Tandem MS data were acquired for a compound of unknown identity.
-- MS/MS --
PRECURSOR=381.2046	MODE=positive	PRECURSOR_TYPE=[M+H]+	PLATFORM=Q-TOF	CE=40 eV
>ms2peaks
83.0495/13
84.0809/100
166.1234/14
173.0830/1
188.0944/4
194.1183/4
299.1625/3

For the [M+H]+ case the neutral comes to 381.2046 - 1.0073 = 380.1973 Da.
64 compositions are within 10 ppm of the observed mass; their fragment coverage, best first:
C17H25FN6O3 +0.3 ppm, 100%
C18H29N4O3P -1.1 ppm, 100%
C20H24N6O2 +3.3 ppm, 100%
Parsimony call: C20H24N6O2 (+3.3 ppm, RDBE 12) beats C17H25FN6O3, which covers the fragments equally but needs more heteroatom kinds.
Fragment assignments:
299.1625 C15H19N6O+, loss of C5H6O
188.0944 C9H10N5+, loss of C11H15NO2
166.1234 C10H16NO+, loss of C10H9N5O
84.0809 C5H10N+, loss of C15H15N5O2; tetrahydropyridinium (piperidine type)
83.0495 C5H7O+, loss of C15H18N6O
Spectrum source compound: Cc1cc(C)n2ncc(-c3noc(C4CCCCN4C(=O)C4CC4C)n3)c2n1, C20H24N6O2.
